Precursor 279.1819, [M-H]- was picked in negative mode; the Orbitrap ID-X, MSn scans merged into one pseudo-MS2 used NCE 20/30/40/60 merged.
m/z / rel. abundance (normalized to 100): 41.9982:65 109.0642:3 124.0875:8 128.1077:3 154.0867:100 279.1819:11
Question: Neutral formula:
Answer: C14H24N4O2
Question: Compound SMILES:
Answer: CCc1nn(C)cc1NC(=O)NCC1(O)CCCCC1
